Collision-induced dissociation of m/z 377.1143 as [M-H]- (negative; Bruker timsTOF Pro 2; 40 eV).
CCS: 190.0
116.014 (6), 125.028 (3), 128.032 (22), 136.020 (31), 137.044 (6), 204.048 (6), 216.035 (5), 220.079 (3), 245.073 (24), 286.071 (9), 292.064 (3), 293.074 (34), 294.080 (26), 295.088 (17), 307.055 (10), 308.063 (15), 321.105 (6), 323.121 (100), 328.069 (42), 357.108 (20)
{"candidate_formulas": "C19H20F2N2O2S (+0.6 ppm), C12H24ClFN2O8 (+2.8 ppm), C21H19ClN4O (-8.4 ppm); 138 CHNOPSFCl formulas within 10 ppm", "formula": "C19H20F2N2O2S", "smiles": "C(C(=O)Nc1c(F)cccc1F)N(CC)C(=O)c1csc2c1CCCC2", "name": "N-(2,6-difluorophenyl)-2-[N-ethyl-1-(4,5,6,7-tetrahydro-1-benzothiophen-3-yl)formamido]acetamide"}
